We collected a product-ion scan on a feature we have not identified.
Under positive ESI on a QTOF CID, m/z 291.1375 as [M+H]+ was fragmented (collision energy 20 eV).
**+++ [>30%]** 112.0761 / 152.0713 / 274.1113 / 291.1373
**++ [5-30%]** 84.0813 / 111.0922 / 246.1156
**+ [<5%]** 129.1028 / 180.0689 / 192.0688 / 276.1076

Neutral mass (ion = [M+H]+): 291.1375 - 1.0073 = 290.1302 Da.
Elemental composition C12H22N2O4S (+0.7 ppm, RDBE 3), picked from 29 formulas within 10 ppm.
Identify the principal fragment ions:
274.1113 C12H20NO4S+, loss of ammonia (H3N)
246.1156 C11H20NO3S+, loss of formamide (or NH3 + CO) (CH3NO)
152.0713 C8H10NO2+, loss of C4H13NO2S
112.0761 C6H10NO+, loss of C6H13NO3S
111.0922 C6H11N2+, loss of C6H12O4S
84.0813 C5H10N+, loss of C7H13NO4S; tetrahydropyridinium (piperidine type)
Bond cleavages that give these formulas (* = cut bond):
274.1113 *C(=O)C1CCCN(C(=O)CS(=O)(=O)CC(C)C)C1
246.1156 *C1CCCN(C(=O)CS(=O)(=O)CC(C)C)C1
152.0713 *CC(=O)N1CCCC(C(*)=O)C1
84.0813 *C1CCCN(*)C1
What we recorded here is 1-[2-(2-methylpropanesulfonyl)acetyl]piperidine-3-carboxamide, with formula C12H22N2O4S and SMILES CC(C)CS(=O)(=O)CC(=O)N1CCCC(C(N)=O)C1.
